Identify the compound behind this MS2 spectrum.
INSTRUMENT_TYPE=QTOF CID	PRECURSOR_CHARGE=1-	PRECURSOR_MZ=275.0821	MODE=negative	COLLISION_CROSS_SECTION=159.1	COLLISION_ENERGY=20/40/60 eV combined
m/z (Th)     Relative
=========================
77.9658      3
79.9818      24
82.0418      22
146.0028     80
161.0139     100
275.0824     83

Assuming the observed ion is [M-H]-, M is 275.0821 + 1.0073 = 276.0894 Da.
Elemental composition C9H16N4O4S (+0.5 ppm, RDBE 4), picked from 36 formulas within 10 ppm.
Proposed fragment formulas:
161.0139 C3H5N4O2S-, loss of C6H10O2
146.0028 C3H4N3O2S-, loss of C6H11NO2
82.0418 C3H4N3-, loss of C6H11NO4S
79.9818 H2NO2S-, loss of C9H13N3O2
77.9658 NO2S-, loss of C9H15N3O2
Explained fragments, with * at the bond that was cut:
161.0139 *NS(=O)(=O)c1cnn(C)n1
146.0028 *S(=O)(=O)c1cnn(C)n1
82.0418 *c1cnn(C)n1
79.9818 *NS(*)(=O)=O
Structure: n1cc(S(=O)(=O)NC(C(=O)O)C(C)CC)nn1C (C9H16N4O4S).
